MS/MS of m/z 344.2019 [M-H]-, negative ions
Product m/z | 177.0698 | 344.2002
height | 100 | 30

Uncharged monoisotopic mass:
345.2086
Elemental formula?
C16H31N3O3S
How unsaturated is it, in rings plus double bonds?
3
Annotated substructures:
sulfonamide; urea; piperidine
What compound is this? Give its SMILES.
CC1(C)CCC(CNC(=O)N2CCC(CS(N)(=O)=O)CC2)CC1
Instrument:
Bruker timsTOF Pro 2
CE:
20 eV
CCS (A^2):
196.2
